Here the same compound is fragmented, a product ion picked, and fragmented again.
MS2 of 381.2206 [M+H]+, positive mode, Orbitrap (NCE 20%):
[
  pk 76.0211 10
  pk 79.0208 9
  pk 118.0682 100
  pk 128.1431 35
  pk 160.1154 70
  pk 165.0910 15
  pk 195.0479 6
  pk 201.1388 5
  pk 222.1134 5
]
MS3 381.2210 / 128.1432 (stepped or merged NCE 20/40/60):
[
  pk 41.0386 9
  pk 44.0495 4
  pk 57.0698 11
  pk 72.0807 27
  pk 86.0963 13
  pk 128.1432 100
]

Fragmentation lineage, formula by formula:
C20H33N2O3S+, minus C12H15NO3S gives C8H18N+
Question: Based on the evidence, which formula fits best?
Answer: C20H32N2O3S
Question: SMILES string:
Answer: CCCCN(CCCC)SN(C)C(=O)Oc1cccc2c1OC(C)(C)C2
Question: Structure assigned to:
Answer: Carbosulfan
